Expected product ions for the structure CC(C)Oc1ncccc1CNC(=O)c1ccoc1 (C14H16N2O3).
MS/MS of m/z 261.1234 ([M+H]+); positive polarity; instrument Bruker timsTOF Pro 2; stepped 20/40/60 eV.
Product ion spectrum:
n            ProductMz    Relative
--------------------------------------
1            78.0332      4
2            80.0500      11
3            95.0132      2
4            108.0449     100
5            150.0923     25
6            202.0499     4
7            219.0772     6
8            261.1246     3
Collision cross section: 158.5
